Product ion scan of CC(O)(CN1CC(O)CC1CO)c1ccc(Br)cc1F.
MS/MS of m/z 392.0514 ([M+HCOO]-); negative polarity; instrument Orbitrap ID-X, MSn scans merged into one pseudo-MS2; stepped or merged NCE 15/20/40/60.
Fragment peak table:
strong (>30%): 44.9978
medium (5-30%): 110.0612 172.0979
weak (<5%): 57.0345 154.0873 346.0450
